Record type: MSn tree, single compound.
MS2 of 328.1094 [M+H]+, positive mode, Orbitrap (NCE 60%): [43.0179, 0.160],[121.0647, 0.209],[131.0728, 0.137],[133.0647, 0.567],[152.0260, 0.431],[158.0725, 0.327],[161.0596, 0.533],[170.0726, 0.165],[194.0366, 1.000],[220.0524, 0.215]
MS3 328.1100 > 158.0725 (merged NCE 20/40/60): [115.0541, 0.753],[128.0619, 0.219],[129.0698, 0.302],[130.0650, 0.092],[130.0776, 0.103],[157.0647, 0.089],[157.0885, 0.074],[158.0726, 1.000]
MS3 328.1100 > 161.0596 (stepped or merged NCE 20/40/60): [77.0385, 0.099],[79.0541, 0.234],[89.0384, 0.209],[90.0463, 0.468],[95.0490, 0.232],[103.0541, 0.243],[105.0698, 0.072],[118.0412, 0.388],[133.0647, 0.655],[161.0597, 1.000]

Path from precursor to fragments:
C19H19ClNO2+ -(C9H10ClN)-> C10H9O2+
formula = C19H18ClNO2
smiles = COc1ccc(C2CC(=O)C=C(Nc3ccc(Cl)cc3)C2)cc1
